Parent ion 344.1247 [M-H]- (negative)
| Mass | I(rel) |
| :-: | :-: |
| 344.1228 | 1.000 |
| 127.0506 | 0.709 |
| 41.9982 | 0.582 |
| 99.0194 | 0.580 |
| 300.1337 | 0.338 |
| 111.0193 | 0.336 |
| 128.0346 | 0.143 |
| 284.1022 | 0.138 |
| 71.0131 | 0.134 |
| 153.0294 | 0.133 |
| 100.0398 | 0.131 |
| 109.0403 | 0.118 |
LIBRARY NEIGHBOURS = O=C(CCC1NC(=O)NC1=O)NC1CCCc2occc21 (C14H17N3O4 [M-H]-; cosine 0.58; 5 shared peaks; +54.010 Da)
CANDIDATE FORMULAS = C20H24ClNS (+0.5 ppm), C17H19N3O5 (-1.4 ppm), C13H15F4N7 (-1.5 ppm), C17H25ClFNOS (-2.8 ppm); 31 CHNOPSFCl formulas within 5 ppm
FORMULA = C17H19N3O5
FRAGMENTS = 300.1337 C16H18N3O3-; 127.0506 C5H7N2O2-; 111.0193 C4H3N2O2-; 99.0194 C3H3N2O2-; 41.9982 CNO-
CLASS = Azolidines
GROUPS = carboxylic acid, imide, methoxy, urea, benzene ring, indole
SMILES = C(CC(=O)O)C1NC(=O)N(CCc2c[nH]c3ccc(OC)cc23)C1=O
INSTRUMENT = Orbitrap ID-X, MSn scans merged into one pseudo-MS2
COLLISION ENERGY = merged NCE 20/30/40/60
